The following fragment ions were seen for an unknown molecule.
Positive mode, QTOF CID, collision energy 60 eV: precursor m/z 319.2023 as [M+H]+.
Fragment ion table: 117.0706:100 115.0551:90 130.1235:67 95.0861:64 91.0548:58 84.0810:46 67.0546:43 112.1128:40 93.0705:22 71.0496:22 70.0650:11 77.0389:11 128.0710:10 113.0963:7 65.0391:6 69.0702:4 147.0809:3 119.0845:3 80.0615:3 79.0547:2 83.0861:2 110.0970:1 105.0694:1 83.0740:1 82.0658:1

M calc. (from [M+H]+): 319.2023 - 1.0073 = 318.1950 Da
Candidates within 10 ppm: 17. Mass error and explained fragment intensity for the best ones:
C11H26N8OS 0.0 ppm, 68%
C18H26N2O3 +2.1 ppm, 100%
C12H27N6O2P +5.4 ppm, 68%
C16H23FN6 -5.7 ppm, 98%
C11H23FN8O2 +7.0 ppm, 68%
Equal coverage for C18H26N2O3 and C16H23FN6 in the MS/MS; the formula we report is C18H26N2O3 (+2.1 ppm, RDBE 7).
What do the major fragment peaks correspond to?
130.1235 C7H16NO+, loss of C11H11NO2
117.0706 C9H9+, loss of C9H18N2O3
115.0551 C9H7+, loss of C9H20N2O3
95.0861 C7H11+, loss of C11H16N2O3
91.0548 C7H7+, loss of C11H20N2O3; benzyl/tropylium
84.0810 C5H10N+, loss of C13H17NO3; tetrahydropyridinium (piperidine type)
67.0546 C5H7+, loss of C13H20N2O3
Possible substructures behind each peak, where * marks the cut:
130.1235 *N1CCCCC1CCO
84.0810 *C1CCCCN1*
Formula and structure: C18H26N2O3; O=C(NCc1cccc2c1CCOC2)N1CCCCC1CCO
